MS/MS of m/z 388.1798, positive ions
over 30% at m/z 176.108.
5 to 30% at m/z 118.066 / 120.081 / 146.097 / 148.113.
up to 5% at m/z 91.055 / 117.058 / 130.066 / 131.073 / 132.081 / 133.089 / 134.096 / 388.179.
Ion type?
[M+H]+
Candidate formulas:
C13H24F3N5O5 (-1.1 ppm), C21H26ClN3O2 (+3.0 ppm), C12H30N5O5PS (+5.2 ppm), C14H31ClN3O5P (+9.1 ppm); 81 CHNOPSFCl formulas within 10 ppm
Q: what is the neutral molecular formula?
C21H26ClN3O2
Can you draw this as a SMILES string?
CN(CCC(=O)Nc1cccc(Cl)c1)Cc1ccccc1N1CCOCC1
MS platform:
Bruker timsTOF Pro 2
CE:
20/40/60 eV combined
CCS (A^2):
190.4
